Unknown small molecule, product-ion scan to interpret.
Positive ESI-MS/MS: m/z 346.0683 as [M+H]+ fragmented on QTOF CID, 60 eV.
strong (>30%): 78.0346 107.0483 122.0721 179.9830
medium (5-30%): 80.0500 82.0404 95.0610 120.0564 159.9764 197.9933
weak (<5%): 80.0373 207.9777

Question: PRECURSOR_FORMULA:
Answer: C13H12ClF3N5O+
Question: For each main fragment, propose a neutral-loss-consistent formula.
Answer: 207.9777 C7H2ClF3NO+; 179.9830 C6H2ClF3N+; 159.9764 C6HClF2N+; 82.0404 C3H4N3+; 80.0500 C5H6N+
Question: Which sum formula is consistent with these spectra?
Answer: C13H11ClF3N5O
Question: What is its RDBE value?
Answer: 9
Question: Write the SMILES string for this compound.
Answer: O=C(NC1(c2nnc[nH]2)CCC1)c1ncc(C(F)(F)F)cc1Cl
